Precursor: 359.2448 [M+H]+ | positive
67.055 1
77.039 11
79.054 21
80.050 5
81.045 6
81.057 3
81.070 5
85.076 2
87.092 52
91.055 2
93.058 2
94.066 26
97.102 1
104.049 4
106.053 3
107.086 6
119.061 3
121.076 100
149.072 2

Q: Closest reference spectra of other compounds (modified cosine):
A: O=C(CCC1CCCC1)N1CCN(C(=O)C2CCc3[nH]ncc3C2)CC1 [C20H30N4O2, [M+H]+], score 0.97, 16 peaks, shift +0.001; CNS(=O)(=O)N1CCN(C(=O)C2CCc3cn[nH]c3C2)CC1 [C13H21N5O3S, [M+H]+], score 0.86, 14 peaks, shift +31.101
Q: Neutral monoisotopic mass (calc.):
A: 358.2369
Q: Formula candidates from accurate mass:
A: C13H30N10S (-0.1 ppm), C20H30N4O2 (+1.8 ppm), C17H34N4O2S (-7.6 ppm), C16H26N10 (+9.3 ppm); 25 CHNOPSFCl formulas within 10 ppm
Q: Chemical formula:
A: C20H30N4O2
Q: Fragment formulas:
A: 121.076 C7H9N2+; 107.086 C8H11+; 94.066 C6H8N+; 87.092 C4H11N2+; 81.045 C4H5N2+; 80.050 C5H6N+; 79.054 C6H7+; 77.039 C6H5+
Q: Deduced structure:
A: O=C(CCC1CCCC1)N1CCN(C(=O)C2CCc3cn[nH]c3C2)CC1
Q: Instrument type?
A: Bruker timsTOF Pro 2
Q: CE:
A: 60 eV
Q: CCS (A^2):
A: 184.9
